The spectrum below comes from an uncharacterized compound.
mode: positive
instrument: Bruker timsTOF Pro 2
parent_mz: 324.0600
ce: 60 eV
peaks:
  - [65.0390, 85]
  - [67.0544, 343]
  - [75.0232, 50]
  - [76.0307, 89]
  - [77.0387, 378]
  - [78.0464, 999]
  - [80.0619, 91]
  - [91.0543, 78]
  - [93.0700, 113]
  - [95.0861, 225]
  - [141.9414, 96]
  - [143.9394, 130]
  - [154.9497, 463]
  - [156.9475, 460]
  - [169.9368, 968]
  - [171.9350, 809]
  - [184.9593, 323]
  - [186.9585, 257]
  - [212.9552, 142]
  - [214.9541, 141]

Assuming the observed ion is [M+H]+, M is 324.0600 - 1.0073 = 323.0527 Da.
The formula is C15H18BrNO2 (+2.0 ppm, RDBE 7).
So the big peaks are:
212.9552 C8H6BrO2+, loss of C7H13N
184.9593 C7H6BrO+, loss of C8H13NO
169.9368 C6H3BrO+, loss of C9H16NO
154.9497 C6H4Br+, loss of C9H15NO2
95.0861 C7H11+, loss of C8H8BrNO2
93.0700 C7H9+, loss of C8H10BrNO2
78.0464 C6H6+, loss of C9H13BrNO2
77.0387 C6H5+, loss of C9H14BrNO2; phenyl
67.0544 C5H7+, loss of C10H12BrNO2
Fragment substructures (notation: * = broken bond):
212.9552 *C(=O)c1cc(OC)ccc1Br
184.9593 *c1cc(OC)ccc1Br
169.9368 *Oc1ccc(Br)c(*)c1
154.9497 *c1ccc(Br)c(*)c1
Result: 2-bromo-N-(dicyclopropylmethyl)-5-methoxybenzamide | C15H18BrNO2 | COc1ccc(Br)c(C(=O)NC(C2CC2)C2CC2)c1
